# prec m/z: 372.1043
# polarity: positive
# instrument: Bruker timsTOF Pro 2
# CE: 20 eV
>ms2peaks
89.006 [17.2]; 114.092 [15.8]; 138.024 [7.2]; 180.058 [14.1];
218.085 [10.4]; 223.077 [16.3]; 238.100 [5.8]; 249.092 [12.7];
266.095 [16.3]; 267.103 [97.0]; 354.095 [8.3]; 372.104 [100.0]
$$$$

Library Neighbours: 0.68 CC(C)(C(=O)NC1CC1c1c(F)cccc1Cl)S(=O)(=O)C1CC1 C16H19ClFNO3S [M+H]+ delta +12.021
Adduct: [M+H]+
Formula: C17H22ClNO4S
Precursor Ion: C17H23ClNO4S+
Fragments: 266.095 C14H17ClNO2+, 218.085 C9H16NO3S+, 180.058 C10H11ClN+, 114.092 C6H12NO+, 89.006 C3H5OS+
Groups: amide, sulfone, benzene ring, morpholine, aryl chloride
Smiles: CC(C)(C(=O)N1CCOC(c2cccc(Cl)c2)C1)S(=O)(=O)C1CC1
Name: 1-[2-(3-chlorophenyl)morpholin-4-yl]-2-(cyclopropanesulfonyl)-2-methylpropan-1-one
